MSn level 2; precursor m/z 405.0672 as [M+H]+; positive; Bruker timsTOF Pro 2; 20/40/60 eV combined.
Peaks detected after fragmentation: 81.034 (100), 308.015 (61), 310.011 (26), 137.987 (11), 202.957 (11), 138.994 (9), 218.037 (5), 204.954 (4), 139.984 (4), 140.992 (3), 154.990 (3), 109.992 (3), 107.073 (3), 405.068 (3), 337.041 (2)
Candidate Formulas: C10H19F3O11S (-0.2 ppm), C19H17ClN2O4S (+0.4 ppm), C21H18Cl2O4 (+4.2 ppm), C10H20Cl2F2N2O8 (+8.5 ppm), C23H17O3PS (-9.1 ppm); 253 CHNOPSFCl formulas within 10 ppm
Formula: C19H17ClN2O4S
Precursor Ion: C19H18ClN2O4S+
Smiles: CN(c1ccccc1)S(=O)(=O)c1ccc(Cl)c(C(=O)NCc2ccco2)c1
Name: 2-chloro-N-[(furan-2-yl)methyl]-5-[methyl(phenyl)sulfamoyl]benzamide
